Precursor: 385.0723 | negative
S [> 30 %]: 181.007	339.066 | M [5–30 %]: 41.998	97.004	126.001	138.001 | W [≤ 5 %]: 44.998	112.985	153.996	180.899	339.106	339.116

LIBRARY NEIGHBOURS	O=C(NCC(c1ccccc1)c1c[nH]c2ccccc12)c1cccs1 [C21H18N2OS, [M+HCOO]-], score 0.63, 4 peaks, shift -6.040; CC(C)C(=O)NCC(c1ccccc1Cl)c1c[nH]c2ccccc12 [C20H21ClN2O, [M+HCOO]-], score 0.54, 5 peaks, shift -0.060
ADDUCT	[M+HCOO]-
FORMULA	C15H12N6O2S
FRAGMENTS	339.066 C15H11N6O2S-, 41.998 CNO-
DIAGNOSTIC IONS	41.998 = cyanate
SMILES	Cn1nnc2ccc(-c3noc(CNC(=O)c4cccs4)n3)cc21
NAME	N-{[3-(1-methyl-1H-1,2,3-benzotriazol-6-yl)-1,2,4-oxadiazol-5-yl]methyl}thiophene-2-carboxamide
INSTRUMENT	Orbitrap ID-X
COLLISION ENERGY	20% (normalized)
